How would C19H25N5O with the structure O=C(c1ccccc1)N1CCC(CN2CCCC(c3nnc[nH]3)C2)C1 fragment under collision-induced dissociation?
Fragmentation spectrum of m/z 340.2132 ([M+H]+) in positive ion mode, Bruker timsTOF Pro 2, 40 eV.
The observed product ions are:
m/z 77.0391, intensità 16
m/z 96.0562, intensità 3
m/z 96.0813, intensità 2
m/z 105.0339, intensità 100
m/z 122.0715, intensità 18
m/z 165.1139, intensità 79
m/z 188.1075, intensità 4
m/z 340.2138, intensità 15
